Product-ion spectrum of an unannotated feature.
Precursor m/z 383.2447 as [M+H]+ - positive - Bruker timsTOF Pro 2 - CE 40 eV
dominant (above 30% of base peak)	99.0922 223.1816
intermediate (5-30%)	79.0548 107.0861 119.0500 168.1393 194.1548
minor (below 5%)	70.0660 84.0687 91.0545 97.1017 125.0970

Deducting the [M+H]+ adduct from the precursor gives 383.2447 - 1.0073 = 382.2374 Da.
42 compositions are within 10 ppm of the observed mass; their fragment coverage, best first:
C22H30N4O2 +1.4 ppm, 100%
C19H31FN4O3 -1.6 ppm, 100%
C20H35N2O3P -2.9 ppm, 100%
C21H35ClN2O2 -3.4 ppm, 100%
C15H27FN10O +5.5 ppm, 100%
Parsimony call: C22H30N4O2 (+1.4 ppm, RDBE 10) beats C19H31FN4O3, which covers the fragments equally but needs more heteroatom kinds.
The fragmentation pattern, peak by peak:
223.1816 C13H23N2O+, loss of C9H8N2O
194.1548 C12H20NO+, loss of C10H11N3O
168.1393 C10H18NO+, loss of C12H13N3O
119.0500 C8H7O+, loss of C14H24N4O
107.0861 C8H11+, loss of C14H20N4O2
99.0922 C5H11N2+, loss of C17H20N2O2
79.0548 C6H7+, loss of C16H24N4O2
Verdict: Cc1ccccc1-c1nc(CN2CCN(C(=O)CCC3CCCC3)CC2)no1 (formula C22H30N4O2).
Similar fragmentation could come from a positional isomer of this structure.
